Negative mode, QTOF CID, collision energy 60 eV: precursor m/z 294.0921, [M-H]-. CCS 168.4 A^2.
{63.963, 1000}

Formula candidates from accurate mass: C7H16F3N3O6 (+0.9 ppm), C13H17N3O3S (+1.1 ppm), C15H18ClNO3 (+6.3 ppm); 36 CHNOPSFCl formulas within 10 ppm
What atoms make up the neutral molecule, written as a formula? C13H17N3O3S
Note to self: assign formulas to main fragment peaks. 63.963 O2S-
Name: 4-ethyl-5-(3-phenylpropanesulfonyl)-4H-1,2,4-triazol-3-ol
Output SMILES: Oc1nnc(S(=O)(=O)CCCc2ccccc2)n1CC
